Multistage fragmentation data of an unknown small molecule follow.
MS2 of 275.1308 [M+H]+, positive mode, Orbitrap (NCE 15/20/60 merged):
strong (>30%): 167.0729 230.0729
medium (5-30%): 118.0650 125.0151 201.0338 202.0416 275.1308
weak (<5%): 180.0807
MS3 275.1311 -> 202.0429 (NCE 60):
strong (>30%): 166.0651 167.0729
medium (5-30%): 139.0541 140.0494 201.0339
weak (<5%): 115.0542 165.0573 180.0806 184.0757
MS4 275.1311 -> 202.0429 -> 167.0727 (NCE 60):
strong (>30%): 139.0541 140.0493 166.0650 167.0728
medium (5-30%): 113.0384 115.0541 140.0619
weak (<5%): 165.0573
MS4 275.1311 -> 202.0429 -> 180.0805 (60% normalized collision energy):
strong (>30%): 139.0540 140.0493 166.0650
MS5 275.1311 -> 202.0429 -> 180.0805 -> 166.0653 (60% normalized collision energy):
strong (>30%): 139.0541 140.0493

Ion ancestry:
C16H20ClN2+ -(C4H11N)-> C12H9ClN+ -(Cl)-> C12H9N+
1. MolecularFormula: C16H19ClN2
2. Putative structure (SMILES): CN(C)CCC(c1ccc(Cl)cc1)c1ccccn1
3. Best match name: Dexchlorpheniramine
